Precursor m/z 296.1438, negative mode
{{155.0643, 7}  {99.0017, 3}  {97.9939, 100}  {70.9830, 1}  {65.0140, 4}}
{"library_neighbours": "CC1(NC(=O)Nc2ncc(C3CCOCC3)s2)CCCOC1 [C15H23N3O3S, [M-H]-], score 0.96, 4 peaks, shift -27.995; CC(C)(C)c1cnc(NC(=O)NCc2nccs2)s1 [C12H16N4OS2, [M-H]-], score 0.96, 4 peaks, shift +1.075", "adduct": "[M-H]-", "neutral_mass": "297.1511", "candidate_formulas": "C14H23N3O2S (-0.1 ppm), C22H19N (-2.3 ppm), C9H18F3N7O (-4.8 ppm); 10 CHNOPSFCl formulas within 5 ppm", "formula": "C14H23N3O2S", "smiles": "CC1(C)C(O)CC1NC(=O)Nc1ncc(C(C)(C)C)s1", "name": "1-(5-tert-butyl-1,3-thiazol-2-yl)-3-(3-hydroxy-2,2-dimethylcyclobutyl)urea", "instrument": "Orbitrap ID-X", "collision_energy": "60% (normalized)"}
